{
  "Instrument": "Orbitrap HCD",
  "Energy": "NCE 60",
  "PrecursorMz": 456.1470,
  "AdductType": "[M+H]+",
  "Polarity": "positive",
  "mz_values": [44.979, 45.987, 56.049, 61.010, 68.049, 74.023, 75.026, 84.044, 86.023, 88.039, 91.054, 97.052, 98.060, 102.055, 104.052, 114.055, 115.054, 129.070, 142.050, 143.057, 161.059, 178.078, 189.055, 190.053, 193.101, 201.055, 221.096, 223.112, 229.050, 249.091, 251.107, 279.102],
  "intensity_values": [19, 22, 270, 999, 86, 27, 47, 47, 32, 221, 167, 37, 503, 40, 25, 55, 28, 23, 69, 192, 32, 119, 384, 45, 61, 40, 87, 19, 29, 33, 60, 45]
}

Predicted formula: C24H25NO6S. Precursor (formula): C24H26NO6S+. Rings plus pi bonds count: 13. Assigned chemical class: Carboxylic acids and derivatives / Amino acids, peptides, and analogues. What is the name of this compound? EiM07-17099. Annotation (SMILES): CSCCC(NC(=O)COc1ccc2c(C)c(Cc3ccccc3)c(=O)oc2c1)C(=O)O.
